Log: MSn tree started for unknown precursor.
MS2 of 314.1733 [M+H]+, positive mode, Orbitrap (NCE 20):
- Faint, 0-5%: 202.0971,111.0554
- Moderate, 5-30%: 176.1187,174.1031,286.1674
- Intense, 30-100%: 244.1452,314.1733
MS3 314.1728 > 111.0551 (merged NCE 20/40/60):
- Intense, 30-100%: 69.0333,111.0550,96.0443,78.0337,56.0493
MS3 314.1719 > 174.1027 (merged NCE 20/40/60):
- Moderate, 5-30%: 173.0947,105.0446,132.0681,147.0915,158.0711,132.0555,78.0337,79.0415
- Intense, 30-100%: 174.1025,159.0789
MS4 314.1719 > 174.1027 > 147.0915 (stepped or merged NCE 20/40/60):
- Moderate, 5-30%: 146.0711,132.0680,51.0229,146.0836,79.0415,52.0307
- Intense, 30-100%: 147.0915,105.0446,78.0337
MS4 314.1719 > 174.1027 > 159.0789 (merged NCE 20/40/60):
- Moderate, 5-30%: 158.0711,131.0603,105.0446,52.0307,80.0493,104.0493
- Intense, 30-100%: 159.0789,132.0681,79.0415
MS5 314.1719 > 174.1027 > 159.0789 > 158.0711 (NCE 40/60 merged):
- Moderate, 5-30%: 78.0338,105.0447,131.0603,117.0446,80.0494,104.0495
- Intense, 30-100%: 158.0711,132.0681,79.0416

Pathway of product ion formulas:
C15H20N7O+ -(C5H8N4O)-> C10H12N3+ -(CHN)-> C9H11N2+
C15H20N7O+ -(C5H8N4O)-> C10H12N3+ -(CH3)-> C9H9N3+ -(H)-> C9H8N3+
FORMULA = C15H19N7O
SMILES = CC(C)c1nc2ccc(NC(=O)CCCn3cnnn3)cc2[nH]1
